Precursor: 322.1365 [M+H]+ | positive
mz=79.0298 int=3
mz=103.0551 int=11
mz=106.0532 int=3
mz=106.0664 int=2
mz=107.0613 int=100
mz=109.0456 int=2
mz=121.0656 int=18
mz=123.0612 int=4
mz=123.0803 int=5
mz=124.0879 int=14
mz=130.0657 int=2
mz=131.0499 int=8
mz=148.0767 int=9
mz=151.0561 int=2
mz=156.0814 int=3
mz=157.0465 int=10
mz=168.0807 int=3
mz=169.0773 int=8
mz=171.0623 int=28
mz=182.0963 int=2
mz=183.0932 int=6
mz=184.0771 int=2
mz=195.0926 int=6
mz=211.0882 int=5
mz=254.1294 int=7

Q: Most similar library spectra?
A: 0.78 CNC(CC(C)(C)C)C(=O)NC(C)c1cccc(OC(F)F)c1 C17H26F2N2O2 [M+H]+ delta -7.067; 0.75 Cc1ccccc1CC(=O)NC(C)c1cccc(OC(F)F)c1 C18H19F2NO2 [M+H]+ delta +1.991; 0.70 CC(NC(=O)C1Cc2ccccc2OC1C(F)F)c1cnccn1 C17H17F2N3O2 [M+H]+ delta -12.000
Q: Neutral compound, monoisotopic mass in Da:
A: 321.1289
Q: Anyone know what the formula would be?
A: C16H17F2N3O2
Q: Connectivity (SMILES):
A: CC(NC(=O)CCc1cccc(OC(F)F)c1)c1cnccn1
Q: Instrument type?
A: Bruker timsTOF Pro 2
Q: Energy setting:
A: 40 eV
Q: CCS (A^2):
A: 164.2
